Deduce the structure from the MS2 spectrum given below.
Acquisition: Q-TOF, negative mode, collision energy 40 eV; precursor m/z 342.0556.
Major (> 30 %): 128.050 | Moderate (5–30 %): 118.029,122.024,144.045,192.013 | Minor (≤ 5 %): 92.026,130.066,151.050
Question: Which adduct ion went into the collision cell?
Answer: [M-H]-
Question: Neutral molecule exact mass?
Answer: 343.0627
Question: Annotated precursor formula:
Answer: C16H12N3O4S-
Question: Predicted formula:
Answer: C16H13N3O4S
Question: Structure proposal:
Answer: O=[N+]([O-])c1ccc(CNS(=O)(=O)c2cccc3cnccc23)cc1
Question: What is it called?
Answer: N-[(4-nitrophenyl)methyl]isoquinoline-5-sulfonamide
